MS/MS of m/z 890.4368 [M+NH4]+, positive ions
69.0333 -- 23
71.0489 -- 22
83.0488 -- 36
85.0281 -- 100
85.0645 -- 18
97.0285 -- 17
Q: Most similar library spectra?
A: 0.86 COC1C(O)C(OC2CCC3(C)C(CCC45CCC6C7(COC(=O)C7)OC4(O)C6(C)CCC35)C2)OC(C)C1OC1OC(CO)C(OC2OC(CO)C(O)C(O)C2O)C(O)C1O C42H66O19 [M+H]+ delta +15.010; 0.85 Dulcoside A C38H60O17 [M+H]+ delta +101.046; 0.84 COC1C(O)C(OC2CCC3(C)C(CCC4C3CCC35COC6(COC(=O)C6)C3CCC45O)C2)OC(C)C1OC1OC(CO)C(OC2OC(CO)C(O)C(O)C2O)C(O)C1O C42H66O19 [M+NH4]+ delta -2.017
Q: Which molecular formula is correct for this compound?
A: C42H64O19
Q: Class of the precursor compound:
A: Lipids and lipid-like molecules > Steroids and steroid derivatives > Steroid lactones
Q: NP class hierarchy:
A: Terpenoids; Steroids
Q: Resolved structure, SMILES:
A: COC1C(O)C(OC2CCC3(C=O)C(CCC4C3CCC3(C)C(C5=CC(=O)OC5)CCC43O)C2)OC(C)C1OC1OC(COC2OC(CO)C(O)C(O)C2O)C(O)C(O)C1O
Q: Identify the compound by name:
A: Thevetin A
Q: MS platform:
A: Orbitrap ID-X
Q: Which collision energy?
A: NCE 60%
